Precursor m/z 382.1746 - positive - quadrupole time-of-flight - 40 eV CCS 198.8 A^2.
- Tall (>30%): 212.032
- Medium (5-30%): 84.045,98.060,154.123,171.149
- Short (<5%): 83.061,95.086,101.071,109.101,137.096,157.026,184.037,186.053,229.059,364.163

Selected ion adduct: [M+H]+. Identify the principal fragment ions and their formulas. 212.032 C10H5F3NO+; 186.053 C9H7F3N+; 184.037 C9H5F3N+; 171.149 C9H19N2O+; 154.123 C9H16NO+; 109.101 C8H13+; 98.060 C5H8NO+; 84.045 C4H6NO+. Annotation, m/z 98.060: C5H8NO+. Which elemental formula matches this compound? C19H22F3N3O2. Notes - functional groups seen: amide, lactam, benzene ring, indole, trifluoromethyl. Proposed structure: [nH]1c(C(=O)NC2CCC(=O)NC2C(C)(C)C)cc2ccc(C(F)(F)F)cc12.
